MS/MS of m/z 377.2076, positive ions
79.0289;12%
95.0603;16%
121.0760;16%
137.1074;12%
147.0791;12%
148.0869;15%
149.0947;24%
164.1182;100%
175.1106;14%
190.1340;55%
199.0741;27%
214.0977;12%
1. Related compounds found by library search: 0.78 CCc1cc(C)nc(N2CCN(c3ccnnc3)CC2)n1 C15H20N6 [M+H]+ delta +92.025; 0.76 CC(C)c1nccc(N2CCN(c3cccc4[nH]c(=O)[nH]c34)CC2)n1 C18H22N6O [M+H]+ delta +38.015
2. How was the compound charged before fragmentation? [M+H]+
3. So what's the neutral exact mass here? 376.2012
4. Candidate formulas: C11H30FN6O5P (+1.0 ppm), C13H25F5N6O (-1.8 ppm), C21H24N6O (-2.2 ppm), C14H30F2N2O7 (-4.7 ppm); 32 CHNOPSFCl formulas within 5 ppm
5. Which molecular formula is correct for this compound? C21H24N6O
6. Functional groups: benzene ring, piperazine, pyrimidine
7. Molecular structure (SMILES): CC(C)c1nccc(N2CCN(c3cc(=O)[nH]nc3-c3ccccc3)CC2)n1
8. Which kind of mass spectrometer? Orbitrap ID-X
9. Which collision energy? NCE 60
